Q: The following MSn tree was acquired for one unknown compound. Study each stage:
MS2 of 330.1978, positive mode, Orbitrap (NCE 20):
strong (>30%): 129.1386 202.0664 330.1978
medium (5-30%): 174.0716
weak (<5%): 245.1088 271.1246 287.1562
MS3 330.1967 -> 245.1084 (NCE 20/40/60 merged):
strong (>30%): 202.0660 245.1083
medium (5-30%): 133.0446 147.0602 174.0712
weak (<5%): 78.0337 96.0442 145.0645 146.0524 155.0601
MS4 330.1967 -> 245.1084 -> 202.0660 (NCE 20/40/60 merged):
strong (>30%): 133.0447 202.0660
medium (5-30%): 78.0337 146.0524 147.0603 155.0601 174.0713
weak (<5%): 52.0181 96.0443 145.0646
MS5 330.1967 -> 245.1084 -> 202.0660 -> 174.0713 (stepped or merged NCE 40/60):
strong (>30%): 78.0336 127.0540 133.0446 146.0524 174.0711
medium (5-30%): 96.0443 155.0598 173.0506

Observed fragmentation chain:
C19H25FN3O+ -(C5H11N)-> C14H14FN2O+ -(C2H5N)-> C12H9FNO+ -(CO)-> C11H9FN+
The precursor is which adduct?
[M+H]+
Suggest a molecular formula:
C19H24FN3O
Annotated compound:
2-[1-(4-FLUOROPHENYL)-1H-PYRROL-2-YL]-1-(4-PROPYLPIPERAZIN-1-YL)ETHAN-1-ONE
Assigned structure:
CCCN1CCN(C(=O)Cc2cccn2-c2ccc(F)cc2)CC1
